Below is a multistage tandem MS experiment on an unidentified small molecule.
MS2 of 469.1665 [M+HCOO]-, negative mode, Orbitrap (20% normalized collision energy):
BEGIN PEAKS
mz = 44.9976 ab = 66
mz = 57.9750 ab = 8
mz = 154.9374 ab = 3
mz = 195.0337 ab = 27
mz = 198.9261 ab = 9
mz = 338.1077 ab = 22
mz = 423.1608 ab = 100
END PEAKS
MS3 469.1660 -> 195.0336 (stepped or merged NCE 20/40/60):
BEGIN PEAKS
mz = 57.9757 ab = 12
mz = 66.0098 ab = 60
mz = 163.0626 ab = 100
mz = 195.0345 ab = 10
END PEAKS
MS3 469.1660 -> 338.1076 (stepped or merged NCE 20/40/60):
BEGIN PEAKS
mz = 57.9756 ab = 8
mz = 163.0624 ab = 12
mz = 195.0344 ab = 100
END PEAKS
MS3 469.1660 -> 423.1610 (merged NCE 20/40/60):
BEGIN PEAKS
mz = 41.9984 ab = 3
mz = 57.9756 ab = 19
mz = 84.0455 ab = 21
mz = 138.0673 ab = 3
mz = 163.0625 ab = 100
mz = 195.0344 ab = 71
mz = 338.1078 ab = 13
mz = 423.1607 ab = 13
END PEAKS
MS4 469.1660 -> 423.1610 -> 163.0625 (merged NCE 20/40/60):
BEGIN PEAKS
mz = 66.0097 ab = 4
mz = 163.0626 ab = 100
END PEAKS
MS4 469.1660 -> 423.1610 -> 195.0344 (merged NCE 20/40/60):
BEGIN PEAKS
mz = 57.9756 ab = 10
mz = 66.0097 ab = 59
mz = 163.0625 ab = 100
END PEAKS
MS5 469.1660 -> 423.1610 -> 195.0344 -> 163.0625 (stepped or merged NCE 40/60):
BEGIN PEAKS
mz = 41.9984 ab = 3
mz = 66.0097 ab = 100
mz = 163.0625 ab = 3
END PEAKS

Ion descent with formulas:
C22H25N6O4S- -(C15H18N2O3)-> C7H7N4OS-
C22H25N6O4S- -(C5H9NO3)-> C17H16N5OS-
C22H25N6O4S- -(CH2O2)-> C21H23N6O2S- -(C14H16N2O)-> C7H7N4OS- -(S)-> C7H7N4O-
Question: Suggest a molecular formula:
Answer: C21H24N6O2S
Question: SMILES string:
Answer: C(=O)(NCCc1c[nH]c2ccccc12)C1CCCN1c1nnc(N2CCCC2=O)s1
Question: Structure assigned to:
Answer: N-[2-(1H-indol-3-yl)ethyl]-1-[5-(2-oxopyrrolidin-1-yl)-1,3,4-thiadiazol-2-yl]pyrrolidine-2-carboxamide
